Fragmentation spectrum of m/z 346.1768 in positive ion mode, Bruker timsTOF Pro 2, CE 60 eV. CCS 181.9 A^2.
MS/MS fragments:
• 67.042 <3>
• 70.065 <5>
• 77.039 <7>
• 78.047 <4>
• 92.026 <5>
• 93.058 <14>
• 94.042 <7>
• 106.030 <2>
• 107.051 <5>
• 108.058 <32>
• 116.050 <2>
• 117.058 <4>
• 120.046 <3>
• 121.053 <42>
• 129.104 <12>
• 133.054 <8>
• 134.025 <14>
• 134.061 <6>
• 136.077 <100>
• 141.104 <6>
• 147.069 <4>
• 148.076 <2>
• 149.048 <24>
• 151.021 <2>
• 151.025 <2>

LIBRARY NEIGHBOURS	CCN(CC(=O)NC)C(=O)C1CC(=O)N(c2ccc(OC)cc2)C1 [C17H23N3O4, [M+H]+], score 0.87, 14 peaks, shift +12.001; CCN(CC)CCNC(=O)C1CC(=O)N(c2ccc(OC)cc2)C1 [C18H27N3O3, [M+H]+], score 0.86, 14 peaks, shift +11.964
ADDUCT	[M+H]+
NEUTRAL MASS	345.1689
CANDIDATE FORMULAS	C18H23N3O4 (+1.9 ppm), C18H23F4NO (-5.9 ppm), C11H20FN9O3 (+6.4 ppm), C13H21F2N7O2 (-8.6 ppm), C11H28N3O7P (+8.8 ppm); 47 CHNOPSFCl formulas within 10 ppm
FORMULA	C18H23N3O4
DIAGNOSTIC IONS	77.039 = phenyl, 70.065 = pyrrolinium (proline/pyrrolidine immonium)
GROUPS	amide, lactam, methoxy, benzene ring
SMILES	COc1ccc(N2CC(C(=O)N(C)C3CCN(C)C3=O)CC2=O)cc1
